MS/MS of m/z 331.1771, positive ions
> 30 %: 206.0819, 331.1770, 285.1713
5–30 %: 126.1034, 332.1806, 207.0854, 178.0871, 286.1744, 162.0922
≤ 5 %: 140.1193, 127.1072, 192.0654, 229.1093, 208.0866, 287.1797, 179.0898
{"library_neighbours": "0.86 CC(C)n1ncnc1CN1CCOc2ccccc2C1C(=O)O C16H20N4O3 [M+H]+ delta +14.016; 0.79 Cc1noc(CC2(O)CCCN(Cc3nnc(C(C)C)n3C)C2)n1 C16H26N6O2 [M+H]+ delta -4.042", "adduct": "[M+H]+", "neutral_mass": "330.1692", "formula": "C17H22N4O3", "name": "4-{[1-(2-methylpropyl)-1H-1,2,4-triazol-5-yl]methyl}-2,3,4,5-tetrahydro-1,4-benzoxazepine-5-carboxylic acid", "smiles": "CC(C)Cn1ncnc1CN1CCOc2ccccc2C1C(=O)O", "instrument": "Bruker timsTOF Pro 2", "collision_energy": "20 eV", "ccs": "175.7"}
